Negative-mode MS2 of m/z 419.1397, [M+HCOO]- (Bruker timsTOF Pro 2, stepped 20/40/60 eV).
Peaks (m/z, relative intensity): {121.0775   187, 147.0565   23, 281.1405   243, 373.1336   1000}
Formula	C18H22N4O3S
Smiles	C1(c2ncc[nH]2)CCN(C(=O)c2ccc(N3CCCS3(=O)=O)cc2)CC1
